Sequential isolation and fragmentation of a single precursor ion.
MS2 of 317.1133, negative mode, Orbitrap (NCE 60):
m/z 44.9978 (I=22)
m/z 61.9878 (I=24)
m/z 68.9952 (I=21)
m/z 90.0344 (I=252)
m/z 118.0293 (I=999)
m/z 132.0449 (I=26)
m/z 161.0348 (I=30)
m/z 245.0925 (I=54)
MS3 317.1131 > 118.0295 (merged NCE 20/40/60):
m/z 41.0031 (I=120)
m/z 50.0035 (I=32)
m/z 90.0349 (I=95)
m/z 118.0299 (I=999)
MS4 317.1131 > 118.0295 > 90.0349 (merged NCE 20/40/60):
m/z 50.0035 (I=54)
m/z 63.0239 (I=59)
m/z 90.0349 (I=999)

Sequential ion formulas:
C16H17N2O5- -(C9H13NO4)-> C7H4NO- -(CO)-> C6H4N-
adduct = [M-H]-
formula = C16H18N2O5
smiles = O=C(O)CCN(C(=O)c1nccc2occc12)C1CCOCC1
